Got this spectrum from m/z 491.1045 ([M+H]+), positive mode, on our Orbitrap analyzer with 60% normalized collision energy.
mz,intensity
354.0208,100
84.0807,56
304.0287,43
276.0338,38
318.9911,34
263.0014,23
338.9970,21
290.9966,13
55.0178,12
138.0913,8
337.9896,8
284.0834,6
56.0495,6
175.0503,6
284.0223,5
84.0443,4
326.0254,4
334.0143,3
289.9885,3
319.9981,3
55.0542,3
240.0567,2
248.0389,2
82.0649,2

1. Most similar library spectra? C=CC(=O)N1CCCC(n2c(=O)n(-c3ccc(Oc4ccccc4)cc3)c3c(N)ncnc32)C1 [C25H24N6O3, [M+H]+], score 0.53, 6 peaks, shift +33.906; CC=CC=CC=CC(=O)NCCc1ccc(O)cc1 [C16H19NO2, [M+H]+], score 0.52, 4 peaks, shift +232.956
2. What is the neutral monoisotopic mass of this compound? 490.0975
3. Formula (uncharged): C23H21Cl2FN4O3
4. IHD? 14
5. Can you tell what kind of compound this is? Benzodiazines
6. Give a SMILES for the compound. C=CC(=O)N1CCC(Oc2cc3c(Nc4ccc(Cl)c(Cl)c4F)ncnc3cc2OC)CC1
7. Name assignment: Poziotinib
